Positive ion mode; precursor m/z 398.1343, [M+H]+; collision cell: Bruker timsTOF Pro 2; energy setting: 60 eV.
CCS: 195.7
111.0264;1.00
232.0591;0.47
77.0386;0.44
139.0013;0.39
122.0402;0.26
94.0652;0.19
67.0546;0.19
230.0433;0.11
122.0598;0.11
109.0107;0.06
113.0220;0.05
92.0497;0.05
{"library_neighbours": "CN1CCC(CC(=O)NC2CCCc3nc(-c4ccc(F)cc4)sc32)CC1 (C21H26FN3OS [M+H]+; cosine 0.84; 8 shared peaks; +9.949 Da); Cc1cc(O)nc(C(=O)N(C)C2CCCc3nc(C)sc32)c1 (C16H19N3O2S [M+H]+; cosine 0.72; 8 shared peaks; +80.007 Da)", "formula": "C21H20FN3O2S", "smiles": "n1(CC(=O)NC2CCCc3nc(-c4ccc(F)cc4)sc32)ccc(C)cc1=O"}
